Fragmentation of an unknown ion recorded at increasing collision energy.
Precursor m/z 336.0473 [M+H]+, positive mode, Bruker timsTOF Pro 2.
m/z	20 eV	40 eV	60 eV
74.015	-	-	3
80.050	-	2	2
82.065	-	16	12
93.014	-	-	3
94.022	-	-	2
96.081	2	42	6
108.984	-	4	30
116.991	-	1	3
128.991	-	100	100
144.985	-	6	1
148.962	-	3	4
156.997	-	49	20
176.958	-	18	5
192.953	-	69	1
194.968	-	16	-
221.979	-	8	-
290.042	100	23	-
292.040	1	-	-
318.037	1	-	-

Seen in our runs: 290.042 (C12H14ClFNO2S+) tops the low-energy scan, 128.991 (C6H3ClF+) tops the high-energy scan.
Major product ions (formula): 290.042 C12H14ClFNO2S+; 194.968 C6H5ClFO2S+; 192.953 C6H3ClFO2S+; 176.958 C6H3ClFOS+; 128.991 C6H3ClF+; 108.984 C6H2Cl+; 96.081 C6H10N+; 82.065 C5H8N+
What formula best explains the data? C13H15ClFNO4S
Identify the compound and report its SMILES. CC1(C(=O)O)CCCN(S(=O)(=O)c2cc(F)ccc2Cl)C1
